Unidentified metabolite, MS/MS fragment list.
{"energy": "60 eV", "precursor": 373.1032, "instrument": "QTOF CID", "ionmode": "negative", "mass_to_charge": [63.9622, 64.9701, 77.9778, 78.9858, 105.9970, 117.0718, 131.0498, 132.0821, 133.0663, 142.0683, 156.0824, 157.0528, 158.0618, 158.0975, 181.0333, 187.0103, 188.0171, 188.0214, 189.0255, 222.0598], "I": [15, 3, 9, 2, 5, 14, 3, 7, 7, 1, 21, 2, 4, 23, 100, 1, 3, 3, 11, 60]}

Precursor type [M-H]-; M(neutral) = 373.1032 + 1.0073 = 374.1105 Da.
Mass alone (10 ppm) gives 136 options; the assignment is C19H19FN2O3S, error +1.2 ppm, RDBE 11.
Fragment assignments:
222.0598 C11H12NO2S-, loss of C8H6FNO
189.0255 C10H7NOS-, loss of C9H11FNO2
181.0333 C9H9O2S-, loss of C10H9FN2O
77.9778 CH2O2S-, loss of C18H16FN2O
63.9622 O2S-, loss of C19H18FN2O
Rough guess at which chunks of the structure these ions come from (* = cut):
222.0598 *CC(*)NS(=O)(=O)c1ccc2c(c1)CCC2
181.0333 *S(=O)(=O)c1ccc2c(c1)CCC2
Annotation: O=C1C(NS(=O)(=O)c2ccc3c(c2)CCC3)CCN1c1ccccc1F, C19H19FN2O3S
